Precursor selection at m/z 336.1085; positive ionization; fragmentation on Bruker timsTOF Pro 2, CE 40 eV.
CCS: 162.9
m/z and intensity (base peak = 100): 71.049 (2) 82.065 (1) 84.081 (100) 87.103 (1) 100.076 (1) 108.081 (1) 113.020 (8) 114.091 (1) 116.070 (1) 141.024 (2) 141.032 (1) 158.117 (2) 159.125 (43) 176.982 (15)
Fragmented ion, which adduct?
[M+H]+
Neutral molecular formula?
C14H19F2NO4S
Structure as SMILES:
COCC1CN(S(=O)(=O)c2cccc(F)c2F)CC(C)(C)O1
